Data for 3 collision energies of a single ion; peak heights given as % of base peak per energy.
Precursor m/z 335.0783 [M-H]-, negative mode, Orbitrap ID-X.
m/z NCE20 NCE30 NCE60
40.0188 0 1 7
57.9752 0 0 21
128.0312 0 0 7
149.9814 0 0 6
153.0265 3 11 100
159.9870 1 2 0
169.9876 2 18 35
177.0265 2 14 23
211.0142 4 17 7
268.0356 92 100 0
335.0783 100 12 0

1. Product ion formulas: 268.0356 C11H8F2N3OS-; 211.0142 C9H5F2N2S-
2. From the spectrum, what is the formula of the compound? C15H14F2N4OS
3. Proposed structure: CC(C#N)CN(C)C(=O)c1csc(Nc2cc(F)cc(F)c2)n1
